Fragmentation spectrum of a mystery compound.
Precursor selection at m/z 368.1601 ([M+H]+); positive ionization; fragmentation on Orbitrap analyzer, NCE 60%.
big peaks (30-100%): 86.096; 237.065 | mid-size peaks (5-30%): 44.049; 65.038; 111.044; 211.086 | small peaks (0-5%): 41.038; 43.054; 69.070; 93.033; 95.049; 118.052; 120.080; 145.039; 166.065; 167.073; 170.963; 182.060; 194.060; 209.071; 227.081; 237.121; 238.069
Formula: C20H21N3O4. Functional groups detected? carboxylic acid, urea, benzene ring. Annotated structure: CC(C)CC(NC(=O)Nc1cccc(-c2nc3ccccc3o2)c1)C(=O)O.
